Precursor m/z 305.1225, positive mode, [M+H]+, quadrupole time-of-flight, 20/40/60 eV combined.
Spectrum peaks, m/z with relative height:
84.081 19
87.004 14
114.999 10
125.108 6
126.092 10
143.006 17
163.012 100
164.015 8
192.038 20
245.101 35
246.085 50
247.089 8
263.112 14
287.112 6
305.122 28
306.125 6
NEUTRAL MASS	304.1147
PRECURSOR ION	C12H16F3N4O2+
FRAGMENTS	246.085 C10H11F3N3O+, 245.101 C10H12F3N4+, 163.012 C5H2F3N2O+
FORMULA	C12H15F3N4O2
RDBE	6
GROUPS	amide, pyrrolidine, pyrazole, trifluoromethyl
SMILES	CC(=O)NCC1CCCN1C(=O)c1cc(C(F)(F)F)n[nH]1
